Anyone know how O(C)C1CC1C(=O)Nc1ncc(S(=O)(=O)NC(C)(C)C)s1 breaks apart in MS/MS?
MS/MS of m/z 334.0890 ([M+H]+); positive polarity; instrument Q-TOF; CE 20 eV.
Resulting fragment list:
179.990 (8)
218.006 (28)
236.053 (4)
246.001 (87)
278.026 (4)
302.063 (100)
